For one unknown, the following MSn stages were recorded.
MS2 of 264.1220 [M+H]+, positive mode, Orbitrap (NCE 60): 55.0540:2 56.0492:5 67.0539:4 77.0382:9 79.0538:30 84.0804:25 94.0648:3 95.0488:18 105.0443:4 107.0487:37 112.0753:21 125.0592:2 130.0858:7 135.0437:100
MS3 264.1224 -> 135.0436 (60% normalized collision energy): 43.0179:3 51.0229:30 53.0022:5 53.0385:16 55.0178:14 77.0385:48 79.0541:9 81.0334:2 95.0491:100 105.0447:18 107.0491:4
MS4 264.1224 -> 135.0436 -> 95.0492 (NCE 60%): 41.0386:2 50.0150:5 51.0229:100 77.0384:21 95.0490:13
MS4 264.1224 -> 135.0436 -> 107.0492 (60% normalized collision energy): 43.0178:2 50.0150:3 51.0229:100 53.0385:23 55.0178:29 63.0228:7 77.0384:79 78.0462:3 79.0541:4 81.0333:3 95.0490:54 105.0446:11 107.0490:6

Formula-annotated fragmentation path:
C14H18NO4+ -(C6H11NO2)-> C8H7O2+ -(C2O)-> C6H7O+
C14H18NO4+ -(C6H11NO2)-> C8H7O2+ -(CO)-> C7H7O+
formula: C14H17NO4
smiles: Cc1ccc(O)c(C(=O)N2CCC(C(=O)O)CC2)c1
